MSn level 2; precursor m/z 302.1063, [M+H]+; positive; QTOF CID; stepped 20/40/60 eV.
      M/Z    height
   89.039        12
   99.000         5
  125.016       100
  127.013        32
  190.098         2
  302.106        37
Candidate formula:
C16H16ClN3O
Enter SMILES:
N#CCCCOc1cccnc1NCc1ccc(Cl)cc1
